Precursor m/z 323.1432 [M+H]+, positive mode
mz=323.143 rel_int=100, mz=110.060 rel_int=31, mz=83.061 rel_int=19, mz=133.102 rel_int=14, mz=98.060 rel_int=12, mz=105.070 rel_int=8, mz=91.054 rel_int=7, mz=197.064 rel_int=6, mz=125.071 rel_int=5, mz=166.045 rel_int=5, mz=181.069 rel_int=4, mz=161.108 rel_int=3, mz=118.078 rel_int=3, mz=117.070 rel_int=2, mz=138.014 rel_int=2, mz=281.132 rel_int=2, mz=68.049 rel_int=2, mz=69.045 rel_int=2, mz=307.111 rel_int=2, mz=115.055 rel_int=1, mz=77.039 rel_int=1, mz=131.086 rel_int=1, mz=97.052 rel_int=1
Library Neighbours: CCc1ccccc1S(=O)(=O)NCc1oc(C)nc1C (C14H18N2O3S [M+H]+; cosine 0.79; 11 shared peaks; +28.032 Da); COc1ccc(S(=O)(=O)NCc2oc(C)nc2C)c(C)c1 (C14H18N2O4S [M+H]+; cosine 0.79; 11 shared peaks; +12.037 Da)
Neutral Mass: 322.1351
Candidate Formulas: C24H18O (+0.5 ppm), C16H22N2O3S (+2.5 ppm), C13H26N2O3S2 (-8.0 ppm), C8H21ClF2N6O3 (+8.5 ppm); 45 CHNOPSFCl formulas within 10 ppm
Formula: C16H22N2O3S
Fragments: 197.064 C10H13O2S+, 133.102 C10H13+, 110.060 C6H8NO+, 98.060 C5H8NO+, 83.061 C4H7N2+
Rdbe: 7
Smiles: Cc1nc(C)c(CNS(=O)(=O)c2ccc(C(C)(C)C)cc2)o1
Instrument: Bruker timsTOF Pro 2
Collision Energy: stepped 20/40/60 eV
Ccs: 184.1
